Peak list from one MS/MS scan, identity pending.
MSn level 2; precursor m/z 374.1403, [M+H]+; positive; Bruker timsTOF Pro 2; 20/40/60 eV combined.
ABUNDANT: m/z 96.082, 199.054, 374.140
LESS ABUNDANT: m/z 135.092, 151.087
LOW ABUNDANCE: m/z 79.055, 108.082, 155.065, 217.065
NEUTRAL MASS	373.1321
FRAGMENTS	155.065 C7H11N2S+, 135.092 C8H11N2+
FORMULA	C16H19N7O2S
RDBE	11
SMILES	CC1CCCc2nc(S(=O)(=O)Nc3ncn(Cc4ccncc4)n3)cn21
